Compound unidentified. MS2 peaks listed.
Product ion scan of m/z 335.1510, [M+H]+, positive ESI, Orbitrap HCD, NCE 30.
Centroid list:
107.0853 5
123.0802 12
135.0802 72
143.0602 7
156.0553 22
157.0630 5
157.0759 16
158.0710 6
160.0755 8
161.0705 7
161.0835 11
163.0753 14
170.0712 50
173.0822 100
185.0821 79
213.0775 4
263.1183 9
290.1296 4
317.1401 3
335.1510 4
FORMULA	C19H18N4O2
SMILES	Cc1cc(C)cc(OCC(=O)NN=Cc2cnc3ccccc3n2)c1
